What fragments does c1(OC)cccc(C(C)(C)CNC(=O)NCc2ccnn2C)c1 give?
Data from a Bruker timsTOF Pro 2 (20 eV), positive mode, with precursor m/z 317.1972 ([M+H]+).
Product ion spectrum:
m/e	I(rel)	ion
83.061	380	C4H7N2+
95.061	178	C5H7N2+
112.087	35	C5H10N3+
121.065	105
138.067	81	C6H8N3O+
155.093	50	C6H11N4O+
163.112	474	C11H15O+
180.139	181	C11H18NO+
206.119	48	C12H16NO2+
300.171	49	C17H22N3O2+
317.198	1000	C17H25N4O2+
CCS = 170.3
